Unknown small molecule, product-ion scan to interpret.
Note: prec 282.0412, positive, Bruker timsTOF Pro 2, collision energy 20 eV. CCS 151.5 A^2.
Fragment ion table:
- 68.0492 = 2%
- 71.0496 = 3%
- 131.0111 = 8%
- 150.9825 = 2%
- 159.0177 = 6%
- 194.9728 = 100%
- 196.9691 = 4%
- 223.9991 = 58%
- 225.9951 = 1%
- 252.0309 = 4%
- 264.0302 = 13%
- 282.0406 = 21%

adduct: [M+H]+
neutral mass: 281.0333
precursor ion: C10H11F3NO3S+
fragments: 264.0302 C10H9F3NO2S+; 252.0309 C9H9F3NO2S+; 223.9991 C7H5F3NO2S+; 194.9728 C6H2F3O2S+; 131.0111 C6H2F3+; 71.0496 C4H7O+
neutral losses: H2O (water) to 264.0302, CH2O (formaldehyde) to 252.0309
formula: C10H10F3NO3S
rdbe: 5
groups: alcohol; sulfonamide; benzene ring; aryl fluoride
smiles: O=S(=O)(c1cc(F)c(F)c(F)c1)N1CC(CO)C1
